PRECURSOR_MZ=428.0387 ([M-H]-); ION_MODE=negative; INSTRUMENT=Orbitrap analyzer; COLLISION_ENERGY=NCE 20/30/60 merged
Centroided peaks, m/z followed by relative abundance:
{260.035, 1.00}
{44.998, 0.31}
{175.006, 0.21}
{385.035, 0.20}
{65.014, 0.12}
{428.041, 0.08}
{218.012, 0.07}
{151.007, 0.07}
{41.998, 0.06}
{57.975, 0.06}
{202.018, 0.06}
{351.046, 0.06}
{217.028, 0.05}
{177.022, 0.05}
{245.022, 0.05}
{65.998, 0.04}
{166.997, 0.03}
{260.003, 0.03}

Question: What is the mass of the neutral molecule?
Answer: 429.0463
Question: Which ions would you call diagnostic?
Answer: 41.998 = cyanate
Question: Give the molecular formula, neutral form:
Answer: C19H13ClFN5O2S
Question: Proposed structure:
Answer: NC(=O)C(Sc1nc2c(cnn2-c2cccc(Cl)c2)c(=O)[nH]1)c1ccc(F)cc1
